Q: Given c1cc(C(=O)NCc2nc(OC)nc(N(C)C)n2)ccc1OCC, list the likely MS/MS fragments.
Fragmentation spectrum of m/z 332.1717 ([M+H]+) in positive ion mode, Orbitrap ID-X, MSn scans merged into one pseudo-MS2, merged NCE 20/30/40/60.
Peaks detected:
[65.0385,100]
[85.0758,8]
[93.0334,6]
[110.0711,2]
[111.0440,30]
[121.0283,99]
[121.0394,27]
[149.0594,69]
[314.1616,5]
[332.1719,34]
